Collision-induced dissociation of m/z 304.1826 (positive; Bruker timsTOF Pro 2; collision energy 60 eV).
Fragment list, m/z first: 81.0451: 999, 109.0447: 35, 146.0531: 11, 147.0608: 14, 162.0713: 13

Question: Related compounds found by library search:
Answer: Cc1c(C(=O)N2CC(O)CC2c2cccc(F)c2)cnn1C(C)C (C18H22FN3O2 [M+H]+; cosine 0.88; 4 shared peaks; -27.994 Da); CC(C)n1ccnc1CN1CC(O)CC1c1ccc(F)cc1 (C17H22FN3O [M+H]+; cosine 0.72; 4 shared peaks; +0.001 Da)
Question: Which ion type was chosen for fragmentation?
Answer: [M+H]+
Question: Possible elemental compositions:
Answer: C19H26ClN (-0.2 ppm), C17H22FN3O (+2.1 ppm), C7H23F2N9S (-3.9 ppm), C14H26FN3OS (-9.0 ppm); 16 CHNOPSFCl formulas within 10 ppm
Question: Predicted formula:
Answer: C17H22FN3O
Question: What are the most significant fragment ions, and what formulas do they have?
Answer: 109.0447 C7H6F+; 81.0451 C4H5N2+
Question: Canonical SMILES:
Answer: CC(C)n1nccc1CN1CC(O)CC1c1ccc(F)cc1
